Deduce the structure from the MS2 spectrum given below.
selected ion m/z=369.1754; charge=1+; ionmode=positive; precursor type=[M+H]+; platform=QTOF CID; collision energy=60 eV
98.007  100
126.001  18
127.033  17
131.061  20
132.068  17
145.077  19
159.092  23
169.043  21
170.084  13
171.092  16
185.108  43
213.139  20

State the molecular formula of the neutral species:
C20H24N4OS
Sum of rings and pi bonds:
11
Structural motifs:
amide; benzene ring; imidazole; thiazole
Which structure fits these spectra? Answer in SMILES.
CN(Cc1cscn1)C(=O)Cn1c(C2CCCCC2)nc2ccccc21
